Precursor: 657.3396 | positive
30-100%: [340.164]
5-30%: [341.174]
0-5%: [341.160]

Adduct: [2M+Na]+
Formula: C17H23N3O3
Precursor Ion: C34H46N6NaO6+
Instrument: Bruker timsTOF Pro 2
Collision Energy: 20/40 eV combined
Ccs: 251.2
